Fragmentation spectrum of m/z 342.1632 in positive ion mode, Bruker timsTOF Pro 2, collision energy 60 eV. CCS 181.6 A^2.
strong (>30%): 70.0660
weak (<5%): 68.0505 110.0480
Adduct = [M+H]+
Formula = C16H21F2N3O3
Fragments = 70.0660 C4H8N+
Diagnostic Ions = 70.0660 = pyrrolinium (proline/pyrrolidine immonium)
Rdbe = 7
Smiles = CCCC(=O)N1CCCC1C(=O)Nc1cccc(OCC(F)F)n1
